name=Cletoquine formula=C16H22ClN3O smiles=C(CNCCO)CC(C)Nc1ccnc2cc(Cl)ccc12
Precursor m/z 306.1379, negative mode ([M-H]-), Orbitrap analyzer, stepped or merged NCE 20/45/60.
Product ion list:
177.0220 67 C9H6ClN2-
203.0375 3 C11H8ClN2-
306.1377 100 C16H21ClN3O-
